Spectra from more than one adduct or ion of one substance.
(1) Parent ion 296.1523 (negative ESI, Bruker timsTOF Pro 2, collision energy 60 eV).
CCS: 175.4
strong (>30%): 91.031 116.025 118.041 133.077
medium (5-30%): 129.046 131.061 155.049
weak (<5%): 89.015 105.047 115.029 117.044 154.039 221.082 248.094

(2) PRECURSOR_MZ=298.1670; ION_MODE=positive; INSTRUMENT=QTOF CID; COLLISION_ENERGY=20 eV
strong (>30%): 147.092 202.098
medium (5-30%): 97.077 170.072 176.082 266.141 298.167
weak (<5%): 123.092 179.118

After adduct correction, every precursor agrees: 297.1596 from 296.1523 as [M-H]-, 297.1597 from 298.1670 as [M+H]+.
1. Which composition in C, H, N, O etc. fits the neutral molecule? C16H19N5O
2. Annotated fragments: from the [M-H]- precursor, 133.077 C8H9N2-; 131.061 C8H7N2-; 118.041 C6H4N3-; 116.025 C6H2N3-; 91.031 C5H3N2-
3. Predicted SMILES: C1(OC)CC(c2nc(C)c(C)[nH]2)N(c2ccc(C#N)cn2)C1
